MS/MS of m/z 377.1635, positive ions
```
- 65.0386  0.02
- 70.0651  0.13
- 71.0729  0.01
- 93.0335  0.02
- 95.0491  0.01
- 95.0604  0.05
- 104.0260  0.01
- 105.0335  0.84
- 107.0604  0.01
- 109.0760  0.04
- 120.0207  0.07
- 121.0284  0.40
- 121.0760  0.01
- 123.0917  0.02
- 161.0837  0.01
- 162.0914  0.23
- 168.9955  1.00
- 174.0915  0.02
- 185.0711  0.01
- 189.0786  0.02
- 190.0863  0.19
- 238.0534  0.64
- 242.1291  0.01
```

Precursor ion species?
[M+H]+
Determine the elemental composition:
C18H24N4O3S
Which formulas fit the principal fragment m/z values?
238.0534 C11H12NO3S+, 168.9955 C7H5O3S+, 162.0914 C10H12NO+, 109.0760 C6H9N2+, 105.0335 C7H5O+, 95.0604 C5H7N2+, 70.0651 C4H8N+
Output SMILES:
Cn1cc(CCCNC(=O)c2cccc(S(=O)(=O)N3CCCC3)c2)cn1
Instrument:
Orbitrap ID-X
Collision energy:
45% (normalized)
